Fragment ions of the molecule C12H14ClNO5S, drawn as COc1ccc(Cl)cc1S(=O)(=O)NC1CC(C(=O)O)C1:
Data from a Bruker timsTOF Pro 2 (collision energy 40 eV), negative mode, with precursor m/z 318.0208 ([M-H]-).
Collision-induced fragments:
140.9977  61;
219.9835  100 (C7H7ClNO3S-);
220.9915  9
CCS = 173.5
